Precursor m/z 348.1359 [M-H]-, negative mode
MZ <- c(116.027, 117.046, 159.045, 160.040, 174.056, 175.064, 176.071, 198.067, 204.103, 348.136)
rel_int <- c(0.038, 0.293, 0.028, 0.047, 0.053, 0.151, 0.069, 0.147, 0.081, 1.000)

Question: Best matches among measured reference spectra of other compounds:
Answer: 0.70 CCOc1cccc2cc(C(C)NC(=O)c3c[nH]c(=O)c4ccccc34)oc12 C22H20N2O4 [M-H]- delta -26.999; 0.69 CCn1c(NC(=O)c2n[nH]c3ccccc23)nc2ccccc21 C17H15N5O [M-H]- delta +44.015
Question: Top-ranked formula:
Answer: C20H19N3O3
Question: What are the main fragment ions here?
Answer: 204.103 C12H14NO2-, 176.071 C10H10NO2-, 175.064 C10H9NO2-, 174.056 C10H8NO2-, 117.046 C7H5N2-
Question: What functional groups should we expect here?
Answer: amide; benzene ring; furan; pyrazole
Question: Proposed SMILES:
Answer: CCOc1cccc2cc(C(C)NC(=O)c3n[nH]c4ccccc34)oc12
Question: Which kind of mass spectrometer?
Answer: Bruker timsTOF Pro 2
Question: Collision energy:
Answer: 20/40/60 eV combined
Question: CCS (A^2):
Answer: 187.4
